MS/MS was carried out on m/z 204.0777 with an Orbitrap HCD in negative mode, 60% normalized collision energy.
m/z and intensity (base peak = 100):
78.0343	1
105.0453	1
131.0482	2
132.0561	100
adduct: [M-H]-
formula: C10H11N3O2
fragments: 132.0561 C7H6N3-
groups: carboxylic acid, pyridine, pyrazole
smiles: Cc1cnc2nn(CCC(=O)O)cc2c1
